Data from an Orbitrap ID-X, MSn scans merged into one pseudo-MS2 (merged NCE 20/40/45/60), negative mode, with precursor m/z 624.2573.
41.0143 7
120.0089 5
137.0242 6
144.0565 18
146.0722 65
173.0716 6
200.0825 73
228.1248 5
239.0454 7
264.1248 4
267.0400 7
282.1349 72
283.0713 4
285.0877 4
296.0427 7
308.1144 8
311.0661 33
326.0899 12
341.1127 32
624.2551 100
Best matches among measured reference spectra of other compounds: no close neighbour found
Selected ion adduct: [M-H]-
What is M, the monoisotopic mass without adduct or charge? 625.2649
What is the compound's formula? C33H35N7O6
Give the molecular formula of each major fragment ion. 341.1127 C18H17N2O5-; 264.1248 C15H14N5-; 228.1248 C12H14N5-; 173.0716 C10H9N2O-
Which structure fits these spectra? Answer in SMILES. C=CC(=O)Nc1cc(Nc2ncc(C(=O)Nc3cc(NC(=O)c4cc(OC)c(OC)c(OC)c4)ccc3C)c(NC)n2)ccc1C
Assigned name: CHMFL-BMX-078
